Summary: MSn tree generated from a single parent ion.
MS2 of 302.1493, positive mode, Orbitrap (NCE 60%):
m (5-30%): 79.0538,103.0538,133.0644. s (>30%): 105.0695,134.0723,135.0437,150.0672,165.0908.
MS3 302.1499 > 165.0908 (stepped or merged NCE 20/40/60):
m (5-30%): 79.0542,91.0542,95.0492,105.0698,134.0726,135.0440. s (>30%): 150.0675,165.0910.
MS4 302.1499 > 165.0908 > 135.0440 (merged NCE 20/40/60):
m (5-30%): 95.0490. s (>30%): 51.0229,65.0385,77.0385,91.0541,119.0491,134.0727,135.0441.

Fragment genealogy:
C16H20N3O3+ -(C6H7N3O)-> C10H13O2+ -(C2H6)-> C8H7O2+
{"adduct": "[M+H]+", "formula": "C16H19N3O3", "smiles": "c1cc(OC)c(OC)cc1CCNC(=O)c1cncc(C)n1"}
